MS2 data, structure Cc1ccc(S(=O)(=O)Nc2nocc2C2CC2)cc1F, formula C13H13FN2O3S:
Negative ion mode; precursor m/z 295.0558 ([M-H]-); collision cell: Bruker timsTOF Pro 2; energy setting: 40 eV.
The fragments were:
- strong, 30-100%: 109.0460
- medium, 5-30%: 89.0396,173.0081
- weak, 0-5%: 125.0405
Ion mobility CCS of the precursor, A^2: 166.4
